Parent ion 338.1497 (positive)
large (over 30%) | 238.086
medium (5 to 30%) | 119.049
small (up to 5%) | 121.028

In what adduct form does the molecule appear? [M+H]+
Possible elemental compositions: C19H19N3O3 (-0.6 ppm), C10H21FN7O3P (-1.0 ppm), C8H22ClF2N7O3 (-4.9 ppm); 24 CHNOPSFCl formulas within 5 ppm
Which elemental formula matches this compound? C19H19N3O3
Main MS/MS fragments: 238.086 C15H12NO2+, 119.049 C8H7O+
Which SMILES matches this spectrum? Cc1ccccc1C(=O)Nc1ccc(C(=O)NNC(=O)C2CC2)cc1
Instrument: Orbitrap ID-X
Energy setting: NCE 20%
